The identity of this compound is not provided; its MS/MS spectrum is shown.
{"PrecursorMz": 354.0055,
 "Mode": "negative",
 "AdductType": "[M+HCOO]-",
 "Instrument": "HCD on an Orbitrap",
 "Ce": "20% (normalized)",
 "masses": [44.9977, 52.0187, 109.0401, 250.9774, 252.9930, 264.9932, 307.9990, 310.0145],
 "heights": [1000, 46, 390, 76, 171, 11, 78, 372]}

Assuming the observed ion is [M+HCOO]-, M is 354.0055 - 44.9982 = 309.0073 Da.
Candidates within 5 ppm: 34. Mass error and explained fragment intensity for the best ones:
C13H9Cl2N3O2 +0.4 ppm, 100%
C12H9ClN3O3P +0.9 ppm, 100%
C11H5ClFN5O3 +2.6 ppm, 100%
Rather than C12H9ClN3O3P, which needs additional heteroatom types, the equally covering C13H9Cl2N3O2 is selected (+0.4 ppm, RDBE 10).
Peak-by-peak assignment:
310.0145 C13H10Cl2N3O2-, loss of CO2
307.9990 C13H8Cl2N3O2-, loss of formic acid from the adduct (CH2O2)
252.9930 C11H7Cl2N2O-, loss of C3H3NO3
250.9774 C11H5Cl2N2O-, loss of C3H5NO3
109.0401 C5H5N2O-, loss of C9H5Cl2NO3
The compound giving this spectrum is 1-(3,4-dichlorobenzyl)-3-methyl-2,4-dioxo-1,2,3,4-tetrahydro-5-pyrimidinecarbonitrile, C13H9Cl2N3O2, SMILES n1(Cc2ccc(Cl)c(Cl)c2)cc(C#N)c(=O)n(C)c1=O.
